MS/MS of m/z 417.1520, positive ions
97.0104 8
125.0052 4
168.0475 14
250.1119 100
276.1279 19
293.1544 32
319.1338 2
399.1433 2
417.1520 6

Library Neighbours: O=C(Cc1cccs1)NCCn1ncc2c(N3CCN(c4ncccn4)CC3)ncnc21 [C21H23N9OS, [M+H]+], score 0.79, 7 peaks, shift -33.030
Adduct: [M+H]+
Neutral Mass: 416.1453
Candidate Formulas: C19H24N6OS2 (-1.4 ppm), C18H23ClF6N2 (-1.6 ppm), C12H21F4N8O2P (-3.4 ppm), C17H24N2O10 (+3.9 ppm), C17H31Cl2FN2O2S (-4.8 ppm); 90 CHNOPSFCl formulas within 5 ppm
Formula: C19H24N6OS2
Fragments: 293.1544 C13H21N6S+; 276.1279 C13H18N5S+; 250.1119 C11H16N5S+; 168.0475 C8H10NOS+; 97.0104 C5H5S+
Groups: amide; thioether; piperidine; thiophene; pyrazole; pyrimidine
Smiles: CSc1nc(N2CCCCC2)c2cnn(CCNC(=O)Cc3cccs3)c2n1
Instrument: Orbitrap ID-X
Collision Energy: NCE 45%
